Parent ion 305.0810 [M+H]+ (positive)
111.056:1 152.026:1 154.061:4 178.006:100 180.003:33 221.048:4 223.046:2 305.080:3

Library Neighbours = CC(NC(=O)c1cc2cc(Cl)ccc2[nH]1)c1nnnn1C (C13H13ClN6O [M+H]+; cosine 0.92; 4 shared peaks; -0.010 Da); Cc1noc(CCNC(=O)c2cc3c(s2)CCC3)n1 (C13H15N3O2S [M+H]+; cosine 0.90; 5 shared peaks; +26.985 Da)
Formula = C14H13ClN4O2
Fragments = 221.048 C11H10ClN2O+, 178.006 C9H5ClNO+, 154.061 C6H8N3O2+
Groups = amide; benzene ring; indole; aryl chloride
Smiles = Cc1noc(C(C)NC(=O)c2[nH]c3ccccc3c2Cl)n1
Instrument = Bruker timsTOF Pro 2
Collision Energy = 20 eV
Ccs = 167.3
